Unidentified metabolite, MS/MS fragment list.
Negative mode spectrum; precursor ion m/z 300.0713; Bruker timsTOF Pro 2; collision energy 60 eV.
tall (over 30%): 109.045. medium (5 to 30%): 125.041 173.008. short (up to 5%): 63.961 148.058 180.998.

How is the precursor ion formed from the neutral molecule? [M-H]-. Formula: C13H16FNO4S. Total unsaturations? 6. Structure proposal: Cc1cc(S(=O)(=O)N(CC(=O)O)C2CCC2)ccc1F.
